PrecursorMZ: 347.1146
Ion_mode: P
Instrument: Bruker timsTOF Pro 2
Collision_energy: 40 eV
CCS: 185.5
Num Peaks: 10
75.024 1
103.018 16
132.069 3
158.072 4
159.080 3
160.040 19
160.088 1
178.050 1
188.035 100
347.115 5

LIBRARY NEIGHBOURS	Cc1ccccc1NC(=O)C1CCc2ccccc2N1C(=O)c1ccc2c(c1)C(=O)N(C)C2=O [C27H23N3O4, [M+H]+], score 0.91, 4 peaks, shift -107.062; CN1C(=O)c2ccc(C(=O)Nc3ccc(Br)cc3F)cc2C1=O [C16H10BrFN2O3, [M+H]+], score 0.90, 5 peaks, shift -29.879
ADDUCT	[M+H]+
CANDIDATE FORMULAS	C19H14N4O3 (+2.1 ppm), C15H18F3N2O2P (+4.4 ppm), C19H14F4N2 (-5.7 ppm); 90 CHNOPSFCl formulas within 10 ppm
FORMULA	C19H14N4O3
SMILES	CN1C(=O)c2ccc(C(=O)N3CCn4c3nc3ccccc34)cc2C1=O
